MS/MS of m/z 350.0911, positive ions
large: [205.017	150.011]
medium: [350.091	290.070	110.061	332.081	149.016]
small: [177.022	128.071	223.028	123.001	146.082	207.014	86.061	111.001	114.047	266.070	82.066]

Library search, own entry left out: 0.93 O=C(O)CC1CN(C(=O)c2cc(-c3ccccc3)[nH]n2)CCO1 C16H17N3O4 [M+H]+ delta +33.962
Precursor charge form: [M+H]+
Neutral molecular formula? C16H16ClN3O4
Assign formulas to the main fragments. 290.070 C14H13ClN3O2+, 205.017 C10H6ClN2O+, 110.061 C6H8NO+
What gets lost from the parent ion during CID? C2H4O2 (acetic acid) to 290.070
SMILES: O=C(O)CC1CN(C(=O)c2cc(-c3ccc(Cl)cc3)n[nH]2)CCO1
MS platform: Bruker timsTOF Pro 2
CE: stepped 20/40/60 eV
Collision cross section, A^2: 180.1
